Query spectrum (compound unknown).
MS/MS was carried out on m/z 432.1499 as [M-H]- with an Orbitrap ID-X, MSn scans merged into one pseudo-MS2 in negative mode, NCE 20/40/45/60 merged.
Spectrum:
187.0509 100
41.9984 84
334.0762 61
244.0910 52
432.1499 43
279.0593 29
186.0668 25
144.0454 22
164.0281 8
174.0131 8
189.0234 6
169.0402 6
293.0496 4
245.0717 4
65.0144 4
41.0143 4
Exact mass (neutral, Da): 433.1572. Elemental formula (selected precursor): C23H22N5O2S-. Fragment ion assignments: 334.0762 C17H12N5OS-, 244.0910 C13H14N3S-, 174.0131 C8H4N3S-, 164.0281 C7H6N3S-, 41.9984 CNO-. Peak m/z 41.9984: CNO-. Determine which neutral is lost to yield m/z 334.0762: C6H10O. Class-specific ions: 41.9984 = cyanate. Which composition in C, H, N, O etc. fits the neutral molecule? C23H23N5O2S. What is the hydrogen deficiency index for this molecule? 15. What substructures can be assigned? amide; benzene ring; thiophene; pyrazole; pyrimidine. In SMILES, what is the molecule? C(C)(C)(C)CC(=O)Nc1cc(-c2cccs2)nn1-c1nc(=O)cc(-c2ccccc2)[nH]1.
